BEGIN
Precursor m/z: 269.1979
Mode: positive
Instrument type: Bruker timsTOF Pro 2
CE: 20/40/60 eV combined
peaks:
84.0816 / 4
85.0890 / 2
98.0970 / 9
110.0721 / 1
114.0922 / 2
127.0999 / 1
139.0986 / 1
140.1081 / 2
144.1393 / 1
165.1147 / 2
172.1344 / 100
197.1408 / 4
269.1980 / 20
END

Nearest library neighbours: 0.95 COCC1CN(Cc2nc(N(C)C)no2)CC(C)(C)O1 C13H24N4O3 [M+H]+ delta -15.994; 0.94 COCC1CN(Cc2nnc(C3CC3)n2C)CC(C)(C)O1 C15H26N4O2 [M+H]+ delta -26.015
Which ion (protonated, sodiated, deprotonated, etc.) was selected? [M+H]+
What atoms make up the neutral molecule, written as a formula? C13H24N4O2
Annotate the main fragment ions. 197.1408 C9H17N4O+; 172.1344 C9H18NO2+; 98.0970 C6H12N+
Give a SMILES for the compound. CCn1ncnc1CN1CC(COC)OC(C)(C)C1
